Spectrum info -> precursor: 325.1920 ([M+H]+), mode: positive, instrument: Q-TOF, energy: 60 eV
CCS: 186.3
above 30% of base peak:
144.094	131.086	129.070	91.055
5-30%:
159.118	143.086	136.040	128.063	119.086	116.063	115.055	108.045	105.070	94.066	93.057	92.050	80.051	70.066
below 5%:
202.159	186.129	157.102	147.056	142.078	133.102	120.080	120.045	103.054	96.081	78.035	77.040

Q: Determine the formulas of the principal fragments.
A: 144.094 C11H12+; 131.086 C10H11+; 129.070 C10H9+
Q: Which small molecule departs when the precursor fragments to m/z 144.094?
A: C9H13N2O2
Q: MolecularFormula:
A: C20H24N2O2
Q: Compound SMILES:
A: Cc1cc(C)cc(C2CCN(Cc3ncccc3C(=O)O)CC2)c1
Q: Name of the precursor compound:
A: 2-{[4-(3,5-dimethylphenyl)piperidin-1-yl]methyl}pyridine-3-carboxylic acid
